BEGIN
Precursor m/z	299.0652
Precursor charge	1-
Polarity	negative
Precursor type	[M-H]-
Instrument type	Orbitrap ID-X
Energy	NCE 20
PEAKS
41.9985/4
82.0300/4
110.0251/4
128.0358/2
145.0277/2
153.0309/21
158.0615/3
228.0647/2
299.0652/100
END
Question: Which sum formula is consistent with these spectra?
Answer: C13H11F3N2O3
Question: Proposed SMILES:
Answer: O=C1CCC(NC(=O)c2ccccc2C(F)(F)F)C(=O)N1
